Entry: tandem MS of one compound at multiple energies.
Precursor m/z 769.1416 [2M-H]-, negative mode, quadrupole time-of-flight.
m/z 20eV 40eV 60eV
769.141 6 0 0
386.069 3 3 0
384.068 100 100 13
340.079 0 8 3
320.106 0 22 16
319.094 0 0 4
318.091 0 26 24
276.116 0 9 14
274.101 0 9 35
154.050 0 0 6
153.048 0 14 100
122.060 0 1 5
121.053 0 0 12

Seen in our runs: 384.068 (C17H19ClNO5S-) tops the low-energy scan, 153.048 (C9H10Cl-) tops the high-energy scan.
1. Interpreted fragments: 384.068 C17H19ClNO5S-, 320.106 C17H19ClNO3-, 318.091 C17H17ClNO3-, 276.116 C16H19ClNO-, 274.101 C16H17ClNO-, 153.048 C9H10Cl-
2. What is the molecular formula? C17H20ClNO5S
3. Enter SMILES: CC(C)(C(=O)N1CC2(C1)C(C(=O)O)CCS2(=O)=O)c1cccc(Cl)c1
